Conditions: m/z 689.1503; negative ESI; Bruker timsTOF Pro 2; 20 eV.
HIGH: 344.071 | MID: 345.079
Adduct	[2M-H]-
Neutral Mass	345.0783
Formula	C16H15N3O4S
Precursor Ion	C32H29N6O8S2-
Rdbe	11
